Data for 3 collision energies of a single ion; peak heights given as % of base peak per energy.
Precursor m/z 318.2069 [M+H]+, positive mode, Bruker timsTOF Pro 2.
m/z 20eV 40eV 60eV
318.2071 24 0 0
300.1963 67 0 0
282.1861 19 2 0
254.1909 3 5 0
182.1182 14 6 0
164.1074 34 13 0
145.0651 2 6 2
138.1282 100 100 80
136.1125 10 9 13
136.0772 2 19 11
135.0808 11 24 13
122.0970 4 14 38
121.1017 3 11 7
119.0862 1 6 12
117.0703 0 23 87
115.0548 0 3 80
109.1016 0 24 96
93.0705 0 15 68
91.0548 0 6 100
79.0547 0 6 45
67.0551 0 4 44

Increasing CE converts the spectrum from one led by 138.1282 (C9H16N+) to one led by 91.0548 (C7H7+).
1. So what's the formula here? C19H27NO3
2. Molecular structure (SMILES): CC(O)(Cc1ccccc1)C(=O)N1CCC2(O)CCCCC2C1
